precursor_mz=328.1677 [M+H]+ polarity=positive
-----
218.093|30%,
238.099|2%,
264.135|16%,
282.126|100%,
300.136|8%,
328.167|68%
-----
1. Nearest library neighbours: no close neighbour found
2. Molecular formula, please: C15H22FN3O4
3. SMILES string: CCOC(=O)c1[nH]c(C2CCN(C(=O)OCCF)CC2)nc1C
4. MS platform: Bruker timsTOF Pro 2
5. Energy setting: 20 eV
6. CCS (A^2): 173.8
